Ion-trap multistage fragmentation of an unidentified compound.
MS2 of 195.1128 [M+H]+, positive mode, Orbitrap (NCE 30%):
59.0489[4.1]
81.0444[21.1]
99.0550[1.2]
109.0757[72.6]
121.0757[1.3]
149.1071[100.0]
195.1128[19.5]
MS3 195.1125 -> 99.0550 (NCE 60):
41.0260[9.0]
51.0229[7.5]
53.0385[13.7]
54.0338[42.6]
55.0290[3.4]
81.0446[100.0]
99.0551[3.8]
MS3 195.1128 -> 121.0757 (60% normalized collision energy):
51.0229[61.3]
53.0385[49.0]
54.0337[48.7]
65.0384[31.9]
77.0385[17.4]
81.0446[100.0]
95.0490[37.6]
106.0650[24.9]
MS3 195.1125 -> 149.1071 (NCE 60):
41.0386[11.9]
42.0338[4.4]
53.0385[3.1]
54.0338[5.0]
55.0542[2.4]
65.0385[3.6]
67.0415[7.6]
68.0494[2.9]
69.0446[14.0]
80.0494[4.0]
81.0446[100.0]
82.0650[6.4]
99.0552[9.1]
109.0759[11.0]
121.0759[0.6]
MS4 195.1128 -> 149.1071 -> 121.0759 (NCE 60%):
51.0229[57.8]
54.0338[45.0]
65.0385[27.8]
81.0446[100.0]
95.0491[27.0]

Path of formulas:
C10H15N2O2+ -(C3H6O2)-> C7H9N2+
C10H15N2O2+ -(CH2O2)-> C9H13N2+ -(C2H4)-> C7H9N2+
FORMULA: C10H14N2O2
SMILES: CC(C)(C(=O)O)n1ccc(C2CC2)n1
